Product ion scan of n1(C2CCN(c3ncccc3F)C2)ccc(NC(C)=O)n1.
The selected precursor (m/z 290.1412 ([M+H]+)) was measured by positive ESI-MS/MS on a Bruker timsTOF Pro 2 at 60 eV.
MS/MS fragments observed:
#Mass,Int.,Ion
68.0500,3,C4H6N+
76.0186,17,C5H2N+
96.0251,100,C5H3FN+
98.0408,5,C5H5FN+
113.0518,8,C5H6FN2+
123.0363,7,C6H4FN2+
125.0520,9,C6H6FN2+
135.0478,3,C8H6FN+
136.0564,6,C8H7FN+
137.0524,12,C7H6FN2+
145.0772,4,
148.0565,4,C9H7FN+
149.0518,17,C8H6FN2+
150.0597,21,C8H7FN2+
163.0670,6,C9H8FN2+
165.0832,7,C9H10FN2+
